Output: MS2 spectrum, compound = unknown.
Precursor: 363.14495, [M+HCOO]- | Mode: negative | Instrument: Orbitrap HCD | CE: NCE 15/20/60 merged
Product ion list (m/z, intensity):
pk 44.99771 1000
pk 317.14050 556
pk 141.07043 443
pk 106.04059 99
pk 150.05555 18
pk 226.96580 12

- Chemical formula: C19H18N4O
- Present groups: amide; benzene ring; imidazole; pyrazole
- Structure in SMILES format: O=C(Cc1cccc2ccccc12)NCCn1ccn2nccc12
